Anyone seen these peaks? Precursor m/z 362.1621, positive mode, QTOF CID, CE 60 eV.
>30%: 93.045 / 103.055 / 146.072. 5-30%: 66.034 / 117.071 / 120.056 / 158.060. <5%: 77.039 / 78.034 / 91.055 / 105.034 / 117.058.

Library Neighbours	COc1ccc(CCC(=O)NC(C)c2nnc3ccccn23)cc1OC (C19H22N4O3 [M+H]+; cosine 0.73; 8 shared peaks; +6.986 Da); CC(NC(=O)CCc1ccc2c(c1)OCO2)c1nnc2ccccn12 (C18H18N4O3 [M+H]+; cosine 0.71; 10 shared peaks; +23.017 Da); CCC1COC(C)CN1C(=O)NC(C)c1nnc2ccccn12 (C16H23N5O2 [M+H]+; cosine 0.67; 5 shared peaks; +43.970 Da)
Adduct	[M+H]+
Candidate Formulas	C13H25F2NO8 (0.0 ppm), C20H19N5O2 (+2.6 ppm), C14H26F3NO4S (+3.8 ppm), C11H26F2N5O2PS (+9.8 ppm); 67 CHNOPSFCl formulas within 10 ppm
Formula	C20H19N5O2
Fragments	158.060 C10H8NO+; 146.072 C8H8N3+; 120.056 C6H6N3+; 93.045 C5H5N2+; 66.034 C4H4N+
Rdbe	14
Smiles	c1ccc2nnc(C(C)NC(=O)CCc3ncc(-c4ccccc4)o3)n2c1
